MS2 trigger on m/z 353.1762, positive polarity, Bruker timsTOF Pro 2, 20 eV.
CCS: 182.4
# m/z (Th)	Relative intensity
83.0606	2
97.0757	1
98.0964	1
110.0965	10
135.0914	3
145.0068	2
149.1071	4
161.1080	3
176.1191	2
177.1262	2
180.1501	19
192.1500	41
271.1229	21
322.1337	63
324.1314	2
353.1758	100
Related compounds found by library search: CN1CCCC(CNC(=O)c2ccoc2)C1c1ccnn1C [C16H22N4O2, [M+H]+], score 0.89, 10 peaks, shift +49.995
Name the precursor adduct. [M+H]+
Possible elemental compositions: C23H20N4 (+0.4 ppm), C10H19F3N10O (-1.8 ppm), C15H24N6O2S (+2.2 ppm); 55 CHNOPSFCl formulas within 10 ppm
Proposed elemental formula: C15H24N6O2S
What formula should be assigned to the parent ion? C15H25N6O2S+
Which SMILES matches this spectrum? CN1CCCC(CNS(=O)(=O)c2cnn(C)c2)C1c1ccnn1C
